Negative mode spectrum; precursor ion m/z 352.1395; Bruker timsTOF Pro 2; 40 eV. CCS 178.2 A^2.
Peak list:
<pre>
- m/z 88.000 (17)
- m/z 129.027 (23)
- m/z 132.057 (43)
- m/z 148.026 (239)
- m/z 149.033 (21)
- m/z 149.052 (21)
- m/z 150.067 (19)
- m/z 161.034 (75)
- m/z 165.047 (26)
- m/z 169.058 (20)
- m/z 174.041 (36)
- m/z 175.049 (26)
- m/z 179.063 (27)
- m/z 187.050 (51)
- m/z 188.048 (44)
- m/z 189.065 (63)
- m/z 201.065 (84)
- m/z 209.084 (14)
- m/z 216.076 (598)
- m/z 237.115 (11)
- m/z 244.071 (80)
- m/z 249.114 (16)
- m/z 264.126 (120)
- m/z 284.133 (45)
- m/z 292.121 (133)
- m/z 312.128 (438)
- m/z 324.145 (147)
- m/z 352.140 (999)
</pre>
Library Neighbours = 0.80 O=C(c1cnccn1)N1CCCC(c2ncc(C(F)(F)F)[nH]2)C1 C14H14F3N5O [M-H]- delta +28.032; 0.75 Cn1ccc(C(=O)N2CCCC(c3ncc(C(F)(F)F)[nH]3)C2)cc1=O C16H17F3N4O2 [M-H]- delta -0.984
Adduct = [M-H]-
Formula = C16H18F3N5O
Fragments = 324.145 C15H17F3N5-; 312.128 C16H15FN5O-; 292.121 C16H14N5O-; 264.126 C15H14N5-; 244.071 C10H9F3N3O-; 216.076 C9H9F3N3-; 201.065 C9H8F3N2-; 161.034 C6H4F3N2-
Neutral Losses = CO (carbon monoxide) to 324.145
Smiles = Cc1cc(C(=O)N2CCCC(c3ncc(C(F)(F)F)[nH]3)C2)nc(C)n1
